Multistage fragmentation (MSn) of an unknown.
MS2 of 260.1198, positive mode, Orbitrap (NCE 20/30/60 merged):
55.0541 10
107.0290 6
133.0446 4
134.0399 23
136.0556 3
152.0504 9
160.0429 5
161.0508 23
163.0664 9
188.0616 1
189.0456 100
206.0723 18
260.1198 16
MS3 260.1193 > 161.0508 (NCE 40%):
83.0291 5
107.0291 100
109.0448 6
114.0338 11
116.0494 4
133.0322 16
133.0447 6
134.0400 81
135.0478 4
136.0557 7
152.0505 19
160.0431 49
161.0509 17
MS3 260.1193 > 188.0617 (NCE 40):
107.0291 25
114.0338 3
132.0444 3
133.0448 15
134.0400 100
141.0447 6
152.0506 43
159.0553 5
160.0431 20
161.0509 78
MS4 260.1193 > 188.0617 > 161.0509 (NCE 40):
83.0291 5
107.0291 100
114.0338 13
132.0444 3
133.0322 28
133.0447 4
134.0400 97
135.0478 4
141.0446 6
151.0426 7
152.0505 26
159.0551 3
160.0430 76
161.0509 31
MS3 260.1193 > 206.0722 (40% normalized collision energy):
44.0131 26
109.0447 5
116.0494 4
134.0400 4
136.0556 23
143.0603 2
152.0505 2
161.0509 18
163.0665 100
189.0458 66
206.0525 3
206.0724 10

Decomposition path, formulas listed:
C14H15FN3O+ -(C5H9NO)-> C9H6FN2+
C14H15FN3O+ -(C4H8O)-> C10H7FN3+ -(CHN)-> C9H6FN2+
C14H15FN3O+ -(C4H6)-> C10H9FN3O+
Adduct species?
[M+H]+
Neutral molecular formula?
C14H14FN3O
What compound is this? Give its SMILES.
O=C(NCC1CC1)c1cc(-c2ccn[nH]2)ccc1F
